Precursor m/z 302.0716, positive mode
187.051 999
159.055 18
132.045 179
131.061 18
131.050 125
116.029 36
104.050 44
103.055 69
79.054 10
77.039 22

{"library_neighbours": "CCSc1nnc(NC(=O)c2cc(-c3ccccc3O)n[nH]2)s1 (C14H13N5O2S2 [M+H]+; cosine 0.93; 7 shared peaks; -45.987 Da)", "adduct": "[M+H]+", "neutral_mass": "301.0633", "candidate_formulas": "C12H16ClN3O2S (-2.8 ppm), C13H11N5O2S (+3.2 ppm), C17H13ClFNO (-8.8 ppm); 50 CHNOPSFCl formulas within 10 ppm", "formula": "C13H11N5O2S", "fragments": "187.051 C10H7N2O2+, 116.029 C3H6N3S+", "diagnostic_ions": "77.039 = phenyl", "smiles": "Cc1nnc(NC(=O)c2cc(-c3ccccc3O)n[nH]2)s1", "instrument": "Bruker timsTOF Pro 2", "collision_energy": "40 eV", "ccs": "167.6"}
